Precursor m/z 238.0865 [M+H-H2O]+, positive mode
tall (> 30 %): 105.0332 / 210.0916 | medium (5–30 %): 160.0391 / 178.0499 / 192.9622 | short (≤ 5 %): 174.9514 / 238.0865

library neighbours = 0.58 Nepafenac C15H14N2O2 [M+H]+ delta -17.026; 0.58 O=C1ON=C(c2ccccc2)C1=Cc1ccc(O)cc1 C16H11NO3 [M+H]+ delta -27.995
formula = C15H13NO3
precursor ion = C15H12NO2+
fragments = 210.0916 C14H12NO+; 160.0391 C9H6NO2+; 105.0332 C7H5O+
neutral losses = CO (carbon monoxide) to 210.0916; C6H6 (benzene) to 160.0391
diagnostic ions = 105.0332 = benzoyl
class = Benzenoids > Benzene and substituted derivatives > Benzophenones
smiles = Nc1c(CC(=O)O)cccc1C(=O)c1ccccc1
name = Amfenac
instrument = Orbitrap ID-X
collision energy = 30% (normalized)
